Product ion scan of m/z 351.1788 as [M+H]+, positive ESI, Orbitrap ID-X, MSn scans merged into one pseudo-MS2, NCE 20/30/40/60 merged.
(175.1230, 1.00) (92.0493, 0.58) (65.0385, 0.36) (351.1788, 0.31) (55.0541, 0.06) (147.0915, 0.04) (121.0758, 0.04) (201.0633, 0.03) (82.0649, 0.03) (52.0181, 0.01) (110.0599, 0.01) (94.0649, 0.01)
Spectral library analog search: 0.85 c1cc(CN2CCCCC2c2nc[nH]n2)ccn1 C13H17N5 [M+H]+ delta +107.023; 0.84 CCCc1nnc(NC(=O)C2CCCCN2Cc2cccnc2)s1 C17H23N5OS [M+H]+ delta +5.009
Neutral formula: C18H21F3N4
Proper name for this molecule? N-methyl-N-{1-[(pyridin-4-yl)methyl]piperidin-3-yl}-3-(trifluoromethyl)pyridin-2-amine
Which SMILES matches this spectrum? N(C)(c1ncccc1C(F)(F)F)C1CCCN(Cc2ccncc2)C1
